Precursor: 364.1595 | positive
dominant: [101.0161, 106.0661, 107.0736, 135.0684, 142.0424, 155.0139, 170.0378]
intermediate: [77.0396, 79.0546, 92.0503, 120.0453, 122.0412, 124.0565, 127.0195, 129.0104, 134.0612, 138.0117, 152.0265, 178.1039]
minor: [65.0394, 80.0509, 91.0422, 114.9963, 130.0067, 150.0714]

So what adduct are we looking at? [M+H]+
Give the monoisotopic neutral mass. 363.1514
Candidate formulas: C17H28ClFNO2P (-2.2 ppm), C19H23ClFN3O (+2.4 ppm), C19H25NO4S (+4.9 ppm), C11H24F3N5O3S (-8.2 ppm); 71 CHNOPSFCl formulas within 10 ppm
From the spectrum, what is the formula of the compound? C19H23ClFN3O
Which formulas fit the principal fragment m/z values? 170.0378 C8H9ClNO+, 155.0139 C7H6ClNO+, 134.0612 C8H8NO+
Assigned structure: c1(C(C)NC2CCN(c3cccc(F)c3)CC2)cnc(OC)c(Cl)c1
Compound: N-[1-(5-chloro-6-methoxypyridin-3-yl)ethyl]-1-(3-fluorophenyl)piperidin-4-amine
MS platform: Bruker timsTOF Pro 2
CE: 60 eV
CCS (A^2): 185.1
